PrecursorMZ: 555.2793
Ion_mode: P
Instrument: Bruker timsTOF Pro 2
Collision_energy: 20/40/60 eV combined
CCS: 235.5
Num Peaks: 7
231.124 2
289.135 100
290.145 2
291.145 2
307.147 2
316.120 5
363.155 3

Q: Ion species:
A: [2M+Na]+
Q: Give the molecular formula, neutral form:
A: C14H22N2OS
Q: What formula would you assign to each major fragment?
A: 289.135 C14H22N2NaOS+
